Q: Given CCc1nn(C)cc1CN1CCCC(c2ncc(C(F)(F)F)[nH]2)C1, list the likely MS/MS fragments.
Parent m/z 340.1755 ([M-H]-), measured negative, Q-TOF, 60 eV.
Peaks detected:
161.033[100], 141.027[9], 148.026[8], 216.076[6], 218.092[6], 174.041[3], 188.046[3], 88.001[3]
Ion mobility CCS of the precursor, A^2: 180.2
